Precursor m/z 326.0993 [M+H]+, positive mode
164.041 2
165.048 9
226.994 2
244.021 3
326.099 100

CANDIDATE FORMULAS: C14H19N3O2S2 (+0.5 ppm), C14H11N7O3 (-1.0 ppm), C7H16F4N5O3P (-2.0 ppm), C11H17F2N3O4S (+3.8 ppm), C14H14ClF2N5 (+4.4 ppm); 32 CHNOPSFCl formulas within 5 ppm
FORMULA: C14H19N3O2S2
SMILES: c1(-c2ccnn2C)csc(S(=O)(=O)NC2CCCCC2)c1
NAME: N-CYCLOHEXYL-4-(1-METHYL-1H-PYRAZOL-5-YL)THIOPHENE-2-SULFONAMIDE
INSTRUMENT: Orbitrap ID-X
COLLISION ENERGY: 20% (normalized)
